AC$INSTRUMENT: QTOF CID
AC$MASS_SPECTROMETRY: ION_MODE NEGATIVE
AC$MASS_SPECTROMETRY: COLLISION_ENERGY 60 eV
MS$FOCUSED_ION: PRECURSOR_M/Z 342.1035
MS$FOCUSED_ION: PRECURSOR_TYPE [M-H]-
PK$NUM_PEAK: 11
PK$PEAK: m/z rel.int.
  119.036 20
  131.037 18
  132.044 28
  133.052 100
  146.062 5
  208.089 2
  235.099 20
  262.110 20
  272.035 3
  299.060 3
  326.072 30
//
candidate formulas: C16H17N5O2S (+1.4 ppm), C13H18FN5O3S (-1.9 ppm), C13H18F5N3S (-9.9 ppm); 71 CHNOPSFCl formulas within 10 ppm
formula: C16H17N5O2S
rdbe: 11
smiles: CN1CCCc2ccc(S(=O)(=O)Nc3ccc4nncn4c3)cc21
name: 1-methyl-N-{[1,2,4]triazolo[4,3-a]pyridin-6-yl}-1,2,3,4-tetrahydroquinoline-7-sulfonamide
